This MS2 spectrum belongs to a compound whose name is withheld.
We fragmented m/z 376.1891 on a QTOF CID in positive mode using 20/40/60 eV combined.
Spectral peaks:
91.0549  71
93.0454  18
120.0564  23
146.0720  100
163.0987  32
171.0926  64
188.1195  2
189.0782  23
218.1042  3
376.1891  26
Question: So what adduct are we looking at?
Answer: [M+H]+
Question: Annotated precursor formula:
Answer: C20H22N7O+
Question: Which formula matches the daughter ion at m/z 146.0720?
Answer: C8H8N3+
Question: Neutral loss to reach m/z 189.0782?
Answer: C11H13N3
Question: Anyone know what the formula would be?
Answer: C20H21N7O
Question: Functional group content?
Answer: urea; benzene ring; pyridine; imidazole
Question: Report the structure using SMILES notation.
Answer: CC(NC(=O)NCc1ccc(Cn2ccnc2)cc1)c1nnc2ccccn12
